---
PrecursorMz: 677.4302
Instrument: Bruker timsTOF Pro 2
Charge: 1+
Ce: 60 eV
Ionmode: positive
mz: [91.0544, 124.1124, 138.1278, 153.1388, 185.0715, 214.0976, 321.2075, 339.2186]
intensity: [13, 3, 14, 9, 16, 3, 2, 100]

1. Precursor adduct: [2M+H]+
2. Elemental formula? C20H26N4O
3. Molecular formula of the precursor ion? C40H53N8O2+
4. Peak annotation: 339.2186 C20H27N4O+; 185.0715 C11H9N2O+; 153.1388 C9H17N2+; 138.1278 C9H16N+; 91.0544 C7H7+
5. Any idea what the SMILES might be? CN1CCCC2(CCN(C(=O)c3ccn(Cc4ccccc4)n3)C2)C1
6. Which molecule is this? 2-(1-benzyl-1H-pyrazole-3-carbonyl)-7-methyl-2,7-diazaspiro[4.5]decane
